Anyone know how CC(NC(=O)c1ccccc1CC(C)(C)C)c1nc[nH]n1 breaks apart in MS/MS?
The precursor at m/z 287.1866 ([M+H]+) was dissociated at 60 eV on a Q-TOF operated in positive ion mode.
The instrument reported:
s (above 30% of base peak): 141.0704 [C11H9+],142.0783 [C11H10+] | m (5-30%): 91.0549 [C7H7+],115.0550,128.0628,129.0704 [C10H9+] | w (below 5%): 77.0398 [C6H5+],103.0551 [C8H7+],105.0705,117.0704,127.0551,133.0656 [C9H9O+],157.1020 [C12H13+]
